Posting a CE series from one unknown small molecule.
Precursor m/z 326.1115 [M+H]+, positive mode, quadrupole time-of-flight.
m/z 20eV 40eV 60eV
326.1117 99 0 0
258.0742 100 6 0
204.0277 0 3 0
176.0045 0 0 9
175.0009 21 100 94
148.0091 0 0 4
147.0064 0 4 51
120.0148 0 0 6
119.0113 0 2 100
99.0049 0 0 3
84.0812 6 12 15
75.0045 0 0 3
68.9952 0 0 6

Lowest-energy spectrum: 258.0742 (C12H11F3NO2+) on top. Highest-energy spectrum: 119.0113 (C5H2F3+) on top.
FRAGMENTS: 258.0742 C12H11F3NO2+, 175.0009 C7H2F3O2+, 147.0064 C6H2F3O+, 119.0113 C5H2F3+, 84.0812 C5H10N+
FORMULA: C15H14F3N3O2
SMILES: O=C(c1cc(F)c(F)c(O)c1F)N1CCCC(n2cccn2)C1
NAME: 2,3,6-trifluoro-5-[3-(1H-pyrazol-1-yl)piperidine-1-carbonyl]phenol
